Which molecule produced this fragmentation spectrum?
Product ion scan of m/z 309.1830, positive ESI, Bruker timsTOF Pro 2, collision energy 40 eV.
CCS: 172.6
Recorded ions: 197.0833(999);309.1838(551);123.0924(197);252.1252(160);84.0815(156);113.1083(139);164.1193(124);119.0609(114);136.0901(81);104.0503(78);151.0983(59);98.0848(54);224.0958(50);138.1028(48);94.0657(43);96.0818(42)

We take [M+H]+, so the intact neutral weighs 309.1830 - 1.0073 = 308.1757 Da.
Neutral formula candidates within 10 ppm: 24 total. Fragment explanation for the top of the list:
C14H29FN2S2 +0.3 ppm, 68%
C17H20N6 +2.5 ppm, 94%
C13H25FN2O5 +3.2 ppm, 70%
C9H24N8O2S +4.6 ppm, 82%
Highest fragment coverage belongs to C17H20N6, which deviates by +2.5 ppm and has RDBE 11.
Can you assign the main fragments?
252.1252 C14H14N5+, loss of C3H7N
224.0958 C12H10N5+, loss of C5H11N
197.0833 C11H9N4+, loss of C6H12N2
113.1083 C6H13N2+, loss of C11H8N4
98.0848 C5H10N2+, loss of C12H11N4
94.0657 C6H8N+, loss of C11H13N5
84.0815 C5H10N+, loss of C12H11N5
Final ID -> CC1CN(c2ccc3nnc(-c4ccccc4)n3n2)CC(C)N1 | C17H20N6
